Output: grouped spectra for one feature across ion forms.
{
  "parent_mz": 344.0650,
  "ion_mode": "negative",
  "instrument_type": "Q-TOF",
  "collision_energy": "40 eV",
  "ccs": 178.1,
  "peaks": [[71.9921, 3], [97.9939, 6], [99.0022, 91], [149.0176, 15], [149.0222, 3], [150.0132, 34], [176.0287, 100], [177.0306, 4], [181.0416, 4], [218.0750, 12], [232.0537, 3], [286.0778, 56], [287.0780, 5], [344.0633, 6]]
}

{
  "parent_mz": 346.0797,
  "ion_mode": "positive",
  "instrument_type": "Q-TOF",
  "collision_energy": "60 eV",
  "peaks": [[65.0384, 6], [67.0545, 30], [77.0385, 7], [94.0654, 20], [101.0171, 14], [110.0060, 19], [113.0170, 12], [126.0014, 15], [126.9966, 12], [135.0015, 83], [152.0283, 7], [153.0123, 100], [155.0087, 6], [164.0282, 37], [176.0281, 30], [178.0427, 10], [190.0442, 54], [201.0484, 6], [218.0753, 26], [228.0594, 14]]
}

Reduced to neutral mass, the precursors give 345.0723 from 344.0650 as [M-H]-; 345.0724 from 346.0797 as [M+H]+.
Question: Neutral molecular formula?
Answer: C15H15N5OS2
Question: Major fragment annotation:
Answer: from the [M+H]+ precursor, 190.0442 C9H8N3S+, 164.0282 C7H6N3S+, 153.0123 C6H5N2OS+, 135.0015 C6H3N2S+, 67.0545 C5H7+
Question: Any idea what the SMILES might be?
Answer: O=C(Nc1nccs1)C1CCCN(c2ncnc3sccc23)C1
Question: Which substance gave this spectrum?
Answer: N-(1,3-thiazol-2-yl)-1-{thieno[2,3-d]pyrimidin-4-yl}piperidine-3-carboxamide
